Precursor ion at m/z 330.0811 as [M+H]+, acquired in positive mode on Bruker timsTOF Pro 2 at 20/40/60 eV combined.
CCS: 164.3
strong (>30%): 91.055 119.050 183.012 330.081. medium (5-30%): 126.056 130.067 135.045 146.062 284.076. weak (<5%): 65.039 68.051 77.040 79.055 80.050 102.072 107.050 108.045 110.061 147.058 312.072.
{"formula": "C14H16FNO5S", "smiles": "O=C(O)C(F)C1CCN(S(=O)(=O)c2cccc3c2OCC3)C1"}
